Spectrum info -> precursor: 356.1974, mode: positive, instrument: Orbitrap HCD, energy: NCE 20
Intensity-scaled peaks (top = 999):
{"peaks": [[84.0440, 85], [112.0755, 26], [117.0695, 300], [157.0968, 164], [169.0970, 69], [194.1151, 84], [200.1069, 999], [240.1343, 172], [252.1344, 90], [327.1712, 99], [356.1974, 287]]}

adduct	[M+H]+
formula	C20H25N3O3
smiles	CC1(C(=O)NC2CC(=O)N(C3CC3c3ccccc3)C2)CCC(=O)NC1
